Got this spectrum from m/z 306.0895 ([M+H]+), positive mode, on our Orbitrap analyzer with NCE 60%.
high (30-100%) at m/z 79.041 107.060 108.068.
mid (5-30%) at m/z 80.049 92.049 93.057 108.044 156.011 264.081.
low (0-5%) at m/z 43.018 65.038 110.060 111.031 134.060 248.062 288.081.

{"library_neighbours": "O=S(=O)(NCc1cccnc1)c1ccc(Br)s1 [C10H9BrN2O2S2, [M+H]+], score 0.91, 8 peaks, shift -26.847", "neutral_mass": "305.0834", "formula": "C14H15N3O3S", "fragments": "288.081 C14H14N3O2S+, 156.011 C6H6NO2S+, 108.068 C6H8N2+, 107.060 C6H7N2+, 93.057 C6H7N+, 92.049 C6H6N+, 80.049 C5H6N+, 79.041 C5H5N+", "neutral_losses": "H2O (water) to 288.081", "rdbe": "9", "smiles": "CC(=O)Nc1ccc(S(=O)(=O)NCc2cccnc2)cc1"}
